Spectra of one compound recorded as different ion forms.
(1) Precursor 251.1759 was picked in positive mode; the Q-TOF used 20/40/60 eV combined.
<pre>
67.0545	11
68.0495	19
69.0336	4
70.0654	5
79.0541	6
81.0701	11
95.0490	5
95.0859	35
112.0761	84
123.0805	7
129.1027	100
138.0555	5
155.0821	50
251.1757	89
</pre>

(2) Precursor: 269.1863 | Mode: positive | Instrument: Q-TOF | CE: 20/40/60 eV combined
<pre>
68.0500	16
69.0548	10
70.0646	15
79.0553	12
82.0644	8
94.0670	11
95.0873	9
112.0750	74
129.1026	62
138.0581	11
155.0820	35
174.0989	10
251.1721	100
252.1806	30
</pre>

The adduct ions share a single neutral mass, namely 268.1792 from 251.1759 as [M+H-H2O]+; 268.1790 from 269.1863 as [M+H]+.
1. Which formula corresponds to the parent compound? C14H24N2O3
2. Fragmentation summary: from the [M+H-H2O]+ precursor, 155.0821 C7H11N2O2+; 129.1027 C6H13N2O+; 112.0761 C6H10NO+; 95.0859 C7H11+; 68.0495 C4H6N+
3. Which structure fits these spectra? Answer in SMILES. C1CC(CC(N)=O)CN1C(=O)CC1(O)CCCCC1
4. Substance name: 2-{1-[2-(1-hydroxycyclohexyl)acetyl]pyrrolidin-3-yl}acetamide
